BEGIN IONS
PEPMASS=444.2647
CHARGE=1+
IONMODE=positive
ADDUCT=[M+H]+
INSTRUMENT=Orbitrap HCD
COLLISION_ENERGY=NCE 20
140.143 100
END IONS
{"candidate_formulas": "C20H35ClFN7O (-0.3 ppm), C28H33N3O2 (+0.3 ppm), C18H39FN3O6P (+3.1 ppm), C19H40Cl2FN5O (-4.4 ppm); 43 CHNOPSFCl formulas within 5 ppm", "formula": "C28H33N3O2", "smiles": "c1ccc2c(CCNC(=O)C3c4ccccc4C(=O)N(CCCC)C34CCCC4)c[nH]c2c1", "name": "EiM08-30567"}
